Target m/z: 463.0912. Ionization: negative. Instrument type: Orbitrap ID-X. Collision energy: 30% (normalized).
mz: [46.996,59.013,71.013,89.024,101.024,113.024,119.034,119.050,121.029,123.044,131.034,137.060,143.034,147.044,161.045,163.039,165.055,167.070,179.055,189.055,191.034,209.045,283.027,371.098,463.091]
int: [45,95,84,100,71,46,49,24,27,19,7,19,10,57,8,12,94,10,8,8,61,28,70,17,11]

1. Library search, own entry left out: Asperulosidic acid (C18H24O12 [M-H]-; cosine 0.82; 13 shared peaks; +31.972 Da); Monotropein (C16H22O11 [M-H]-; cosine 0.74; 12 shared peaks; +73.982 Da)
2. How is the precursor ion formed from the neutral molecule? [M-H]-
3. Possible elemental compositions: C17H17ClF4N6O3 (-0.4 ppm), C18H29ClF3O2PS2 (-0.5 ppm), C18H24O12S (-0.8 ppm), C13H23Cl2FN6O7 (-1.0 ppm), C21H22F5O2PS (-2.9 ppm); 206 CHNOPSFCl formulas within 5 ppm
4. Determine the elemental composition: C18H24O12S
5. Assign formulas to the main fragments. 283.027 C12H11O6S-; 191.034 C10H7O4-; 165.055 C9H9O3-; 147.044 C9H7O2-; 101.024 C4H5O3-; 89.024 C3H5O3-; 71.013 C3H3O2-; 59.013 C2H3O2-
6. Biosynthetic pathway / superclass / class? Terpenoids > Monoterpenoids
7. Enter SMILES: CSC(=O)OCC1=CC(O)C2C(C(=O)O)=COC(OC3OC(CO)C(O)C(O)C3O)C12
8. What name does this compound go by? paederosidic acid
9. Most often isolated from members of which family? Rubiaceae
